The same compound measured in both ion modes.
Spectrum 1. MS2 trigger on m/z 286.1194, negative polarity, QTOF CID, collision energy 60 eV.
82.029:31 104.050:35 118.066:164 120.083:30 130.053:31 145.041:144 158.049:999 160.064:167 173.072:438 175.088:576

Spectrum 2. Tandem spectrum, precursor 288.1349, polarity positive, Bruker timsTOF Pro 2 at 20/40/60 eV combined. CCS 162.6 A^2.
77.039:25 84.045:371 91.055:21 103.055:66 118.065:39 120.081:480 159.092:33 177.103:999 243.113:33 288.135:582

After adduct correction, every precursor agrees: 287.1267 from 286.1194 as [M-H]-; 287.1276 from 288.1349 as [M+H]+.
- Give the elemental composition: C15H17N3O3
- Identify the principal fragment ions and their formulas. from the [M+H]+ precursor, 177.103 C10H13N2O+; 120.081 C8H10N+; 118.065 C8H8N+; 103.055 C8H7+; 84.045 C4H6NO+
- Elucidated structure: CN1CCc2ccc(NC(=O)C3CCC(=O)N3)cc2C1=O
- Chemical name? N-(2-methyl-1-oxo-1,2,3,4-tetrahydroisoquinolin-7-yl)-5-oxopyrrolidine-2-carboxamide
